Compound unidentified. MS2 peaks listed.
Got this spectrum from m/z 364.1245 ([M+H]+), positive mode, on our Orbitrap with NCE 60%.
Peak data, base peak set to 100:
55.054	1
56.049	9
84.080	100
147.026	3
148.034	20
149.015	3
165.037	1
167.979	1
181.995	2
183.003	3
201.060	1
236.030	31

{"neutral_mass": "363.1172", "diagnostic_ions": "84.080 = tetrahydropyridinium (piperidine type)", "formula": "C18H22ClN3OS", "rdbe": "9", "groups": "amide; secondary amine; benzene ring; piperidine; thiazole; aryl chloride", "smiles": "Cc1sc(C(C)NC(=O)C2CCCCN2)nc1-c1ccc(Cl)cc1"}
